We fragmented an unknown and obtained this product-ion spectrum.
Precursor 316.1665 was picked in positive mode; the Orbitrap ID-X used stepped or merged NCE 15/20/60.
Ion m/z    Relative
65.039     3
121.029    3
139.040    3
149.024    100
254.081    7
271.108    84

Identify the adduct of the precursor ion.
[M+H]+
Exact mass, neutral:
315.1583
Which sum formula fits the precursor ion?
C17H22N3O3+
Interpret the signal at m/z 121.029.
C7H5O2+
Can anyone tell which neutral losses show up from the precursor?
C2H7N (dimethylamine or ethylamine) to 271.108
Assigned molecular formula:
C17H21N3O3
Propose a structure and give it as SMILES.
CN(C)C(CNC(=O)c1ccc2c(c1)OCO2)c1cccn1C
